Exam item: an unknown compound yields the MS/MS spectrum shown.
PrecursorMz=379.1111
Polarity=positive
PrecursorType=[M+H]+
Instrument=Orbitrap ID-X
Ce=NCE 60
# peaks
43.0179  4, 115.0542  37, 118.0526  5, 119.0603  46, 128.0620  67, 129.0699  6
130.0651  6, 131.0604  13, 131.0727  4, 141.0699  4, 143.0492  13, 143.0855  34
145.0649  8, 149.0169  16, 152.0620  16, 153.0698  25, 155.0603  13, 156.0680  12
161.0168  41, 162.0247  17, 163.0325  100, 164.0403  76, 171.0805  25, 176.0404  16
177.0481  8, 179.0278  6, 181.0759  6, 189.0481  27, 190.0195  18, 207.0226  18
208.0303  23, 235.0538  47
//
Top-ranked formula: C21H18N2O3S. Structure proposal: O=C(O)Cn1c(SCCOc2cccc3ccccc23)nc2ccccc21.
